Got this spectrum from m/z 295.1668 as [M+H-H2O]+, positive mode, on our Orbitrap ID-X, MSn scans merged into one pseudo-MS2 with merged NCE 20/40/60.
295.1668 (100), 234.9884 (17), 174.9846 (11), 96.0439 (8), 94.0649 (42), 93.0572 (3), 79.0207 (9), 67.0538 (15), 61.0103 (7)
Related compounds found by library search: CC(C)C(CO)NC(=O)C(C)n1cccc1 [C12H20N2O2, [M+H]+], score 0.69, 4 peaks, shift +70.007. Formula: C16H20N6O. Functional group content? amide; pyrazole. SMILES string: Cc1nn(C)c(C)c1-c1cc(C(=O)NCCn2cccc2)[nH]n1.
